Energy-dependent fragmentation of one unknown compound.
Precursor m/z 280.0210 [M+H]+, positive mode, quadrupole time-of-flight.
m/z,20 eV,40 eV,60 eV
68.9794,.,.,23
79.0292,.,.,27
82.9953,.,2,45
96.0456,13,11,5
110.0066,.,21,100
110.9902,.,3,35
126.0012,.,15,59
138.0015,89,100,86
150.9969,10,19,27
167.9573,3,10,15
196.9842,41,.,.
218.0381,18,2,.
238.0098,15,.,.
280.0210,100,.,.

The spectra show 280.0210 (C11H10N3O2S2+) as the strongest signal at low energy, with 110.0066 (C5H4NS+) taking its place at high energy.
State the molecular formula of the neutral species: C11H9N3O2S2
Predicted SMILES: c1(SCc2cc(C)on2)nc2sccc2c(=O)[nH]1
